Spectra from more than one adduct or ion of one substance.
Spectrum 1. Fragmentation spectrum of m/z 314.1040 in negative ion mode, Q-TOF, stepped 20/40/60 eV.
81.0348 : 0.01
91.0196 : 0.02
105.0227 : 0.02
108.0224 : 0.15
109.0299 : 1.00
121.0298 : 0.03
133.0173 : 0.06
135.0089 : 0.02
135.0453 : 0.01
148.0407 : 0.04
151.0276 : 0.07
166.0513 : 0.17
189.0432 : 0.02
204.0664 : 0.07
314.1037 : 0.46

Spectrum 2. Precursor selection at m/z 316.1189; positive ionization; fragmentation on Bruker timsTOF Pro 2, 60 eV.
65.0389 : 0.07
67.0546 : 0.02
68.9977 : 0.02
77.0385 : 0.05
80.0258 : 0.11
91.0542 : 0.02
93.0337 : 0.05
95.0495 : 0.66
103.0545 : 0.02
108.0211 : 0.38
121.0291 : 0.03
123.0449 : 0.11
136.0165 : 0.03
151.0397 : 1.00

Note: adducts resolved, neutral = 315.1113 from 314.1040 as [M-H]-; 315.1116 from 316.1189 as [M+H]+.
Candidate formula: C17H17NO5. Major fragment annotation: from the [M-H]- precursor, 204.0664 C11H10NO3-, 166.0513 C8H8NO3-, 151.0276 C7H5NO3-, 109.0299 C6H5O2-, 108.0224 C6H4O2-. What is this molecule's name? N-[(2,3-dihydro-1,4-benzodioxin-2-yl)methyl]-2-hydroxy-4-methoxybenzamide. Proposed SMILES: COc1ccc(C(=O)NCC2COc3ccccc3O2)c(O)c1.
